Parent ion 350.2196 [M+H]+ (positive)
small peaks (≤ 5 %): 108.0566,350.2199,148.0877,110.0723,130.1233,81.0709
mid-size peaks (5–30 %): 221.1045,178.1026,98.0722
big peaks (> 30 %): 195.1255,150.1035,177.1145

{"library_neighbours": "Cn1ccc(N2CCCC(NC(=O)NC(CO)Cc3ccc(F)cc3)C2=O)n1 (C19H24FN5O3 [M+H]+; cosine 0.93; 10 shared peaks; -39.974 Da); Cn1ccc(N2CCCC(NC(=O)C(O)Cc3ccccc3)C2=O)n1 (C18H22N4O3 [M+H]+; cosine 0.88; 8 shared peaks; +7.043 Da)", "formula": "C17H27N5O3", "fragments": "221.1045 C10H13N4O2+, 195.1255 C9H15N4O+, 177.1145 C9H13N4+, 150.1035 C8H12N3+, 98.0722 C4H8N3+", "groups": "lactam, methoxy, urea, pyrazole", "smiles": "C1(CNC(=O)NC2CCCN(c3ccn(C)n3)C2=O)(COC)CCC1", "instrument": "Bruker timsTOF Pro 2", "collision_energy": "stepped 20/40/60 eV", "ccs": "189.3"}
